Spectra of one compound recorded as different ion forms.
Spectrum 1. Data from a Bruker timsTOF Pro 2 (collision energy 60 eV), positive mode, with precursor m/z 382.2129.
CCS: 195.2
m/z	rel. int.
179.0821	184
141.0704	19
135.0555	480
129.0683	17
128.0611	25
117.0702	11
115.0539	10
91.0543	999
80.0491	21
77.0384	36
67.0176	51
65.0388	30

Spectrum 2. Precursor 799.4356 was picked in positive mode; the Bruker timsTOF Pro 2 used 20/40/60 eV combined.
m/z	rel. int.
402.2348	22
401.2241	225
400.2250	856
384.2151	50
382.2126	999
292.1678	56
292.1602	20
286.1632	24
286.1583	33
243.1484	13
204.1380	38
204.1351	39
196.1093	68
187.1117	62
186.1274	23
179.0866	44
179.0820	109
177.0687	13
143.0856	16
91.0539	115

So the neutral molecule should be 399.2162 from 382.2129 as [M+H-H2O]+, 399.2142 from 799.4356 as [2M+H]+.
What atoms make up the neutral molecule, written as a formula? C22H29N3O4. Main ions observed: from the [2M+H]+ precursor, 400.2250 C22H30N3O4+; 382.2126 C22H28N3O3+; 196.1093 C9H14N3O2+; 179.0820 C9H11N2O2+; 91.0539 C7H7+. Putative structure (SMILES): CC1Cc2c(C(=O)N(Cc3ccccc3)CC3(O)CCOCC3)n[nH]c2C(C)O1.
